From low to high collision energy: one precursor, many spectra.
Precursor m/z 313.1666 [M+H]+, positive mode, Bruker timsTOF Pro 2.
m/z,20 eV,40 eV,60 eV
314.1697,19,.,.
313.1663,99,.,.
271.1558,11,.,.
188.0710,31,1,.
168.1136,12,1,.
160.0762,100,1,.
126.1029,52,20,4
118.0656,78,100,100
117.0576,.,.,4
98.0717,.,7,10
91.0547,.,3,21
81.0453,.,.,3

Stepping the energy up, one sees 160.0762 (C10H10NO+) lose its lead to 118.0656 (C8H8N+).
Q: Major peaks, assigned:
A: 271.1558 C15H19N4O+, 188.0710 C11H10NO2+, 168.1136 C8H14N3O+, 160.0762 C10H10NO+, 126.1029 C6H12N3+, 118.0656 C8H8N+, 91.0547 C7H7+
Q: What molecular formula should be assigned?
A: C17H20N4O2
Q: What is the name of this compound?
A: (2S)-1-acetyl-N-(1-ethyl-4-methyl-1H-pyrazol-5-yl)-2,3-dihydro-1H-indole-2-carboxamide
Q: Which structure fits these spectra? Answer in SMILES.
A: CCn1ncc(C)c1NC(=O)C1Cc2ccccc2N1C(C)=O
